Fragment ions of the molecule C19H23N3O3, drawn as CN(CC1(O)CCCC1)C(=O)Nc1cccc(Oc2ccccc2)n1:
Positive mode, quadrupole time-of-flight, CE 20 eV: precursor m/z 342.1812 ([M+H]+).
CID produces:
major (over 30%) | 130.1236; 213.0664; 324.1722; 342.1824
moderate (5 to 30%) | 112.1130; 187.0874; 244.1089
Collision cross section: 183.2
